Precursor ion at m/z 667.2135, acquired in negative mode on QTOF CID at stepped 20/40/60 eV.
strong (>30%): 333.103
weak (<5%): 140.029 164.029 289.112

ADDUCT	[2M-H]-
NEUTRAL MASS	334.1100
FORMULA	C15H18N4O3S
SMILES	Cn1cc(-c2nc(C(=O)NC3(C(=O)O)CCCCC3)cs2)cn1
